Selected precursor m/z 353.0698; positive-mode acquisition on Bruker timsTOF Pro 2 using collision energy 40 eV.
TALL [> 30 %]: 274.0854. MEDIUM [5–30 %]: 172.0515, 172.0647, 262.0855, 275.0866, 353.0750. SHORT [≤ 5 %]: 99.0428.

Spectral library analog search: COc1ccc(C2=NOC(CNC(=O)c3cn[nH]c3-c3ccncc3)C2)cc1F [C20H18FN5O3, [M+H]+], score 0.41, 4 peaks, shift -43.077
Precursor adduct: [M+H]+
Which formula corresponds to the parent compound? C17H12N4O3S
Determine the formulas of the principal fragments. 274.0854 C16H10N4O+
Proposed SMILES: CS(=O)(=O)c1ccc(-c2nc(-c3ccc4nccnc4c3)no2)cc1
